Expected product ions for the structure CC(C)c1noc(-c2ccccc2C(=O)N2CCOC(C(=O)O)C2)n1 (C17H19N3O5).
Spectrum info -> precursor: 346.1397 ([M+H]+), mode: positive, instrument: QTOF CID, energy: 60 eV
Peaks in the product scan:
m/z 75.025 (2) (C6H3+) | m/z 90.035 (79) (C6H4N+) | m/z 102.035 (62) (C7H4N+) | m/z 104.026 (3) | m/z 117.046 (34) (C7H5N2+) | m/z 130.029 (100) (C8H4NO+) | m/z 130.041 (14) | m/z 145.041 (13) (C8H5N2O+) | m/z 173.035 (65) (C9H5N2O2+)
